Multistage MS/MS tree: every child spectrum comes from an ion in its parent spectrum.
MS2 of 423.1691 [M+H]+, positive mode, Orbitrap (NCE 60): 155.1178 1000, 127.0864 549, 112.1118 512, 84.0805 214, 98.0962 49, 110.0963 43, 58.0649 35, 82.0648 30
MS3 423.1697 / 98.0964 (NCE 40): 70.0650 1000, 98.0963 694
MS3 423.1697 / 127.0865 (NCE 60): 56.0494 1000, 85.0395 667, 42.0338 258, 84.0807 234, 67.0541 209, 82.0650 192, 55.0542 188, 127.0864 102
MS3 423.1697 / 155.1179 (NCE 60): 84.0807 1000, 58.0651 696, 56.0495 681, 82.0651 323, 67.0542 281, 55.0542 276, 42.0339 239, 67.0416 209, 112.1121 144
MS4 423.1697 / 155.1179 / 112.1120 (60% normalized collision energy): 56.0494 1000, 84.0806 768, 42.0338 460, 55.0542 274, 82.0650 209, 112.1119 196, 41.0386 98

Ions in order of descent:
C19H27N4O5S+, minus C13H15N3O5S gives C6H12N+
C19H27N4O5S+, minus C13H16N2O4S gives C6H11N2O+
C19H27N4O5S+, minus C11H12N2O4S gives C8H15N2O+, minus CHNO gives C7H14N+
1. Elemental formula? C19H26N4O5S
2. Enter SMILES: CCN1CCCC1CNC(=O)c1nc(CCS(=O)(=O)c2ccc(OC)cc2)no1
3. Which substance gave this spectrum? N-[(1-ETHYLPYRROLIDIN-2-YL)METHYL]-3-[2-(4-METHOXYBENZENESULFONYL)ETHYL]-1,2,4-OXADIAZOLE-5-CARBOXAMIDE
